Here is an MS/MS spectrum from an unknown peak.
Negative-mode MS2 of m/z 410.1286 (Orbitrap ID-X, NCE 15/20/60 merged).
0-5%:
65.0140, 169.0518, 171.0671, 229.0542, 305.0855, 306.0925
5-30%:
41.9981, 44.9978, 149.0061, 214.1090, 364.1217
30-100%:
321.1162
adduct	[M+HCOO]-
formula	C19H19N5OS
smiles	C(#N)c1c(SC(C(N)=O)c2ccccc2)nc(N(C)C)c(C#N)c1CC
